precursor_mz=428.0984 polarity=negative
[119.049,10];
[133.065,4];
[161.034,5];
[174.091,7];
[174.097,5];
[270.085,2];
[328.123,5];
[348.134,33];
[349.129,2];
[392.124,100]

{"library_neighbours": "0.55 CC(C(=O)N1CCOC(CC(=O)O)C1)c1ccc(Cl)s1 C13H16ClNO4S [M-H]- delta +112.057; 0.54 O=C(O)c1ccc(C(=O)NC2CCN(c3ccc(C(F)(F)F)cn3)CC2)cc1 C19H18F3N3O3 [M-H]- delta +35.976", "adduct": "[M+Cl]-", "neutral_mass": "393.1300", "formula": "C19H18F3N3O3", "name": "3-({1-[5-(trifluoromethyl)pyridin-2-yl]piperidin-4-yl}carbamoyl)benzoic acid", "smiles": "O=C(O)c1cccc(C(=O)NC2CCN(c3ccc(C(F)(F)F)cn3)CC2)c1", "instrument": "Bruker timsTOF Pro 2", "collision_energy": "stepped 20/40/60 eV", "ccs": "199.1"}
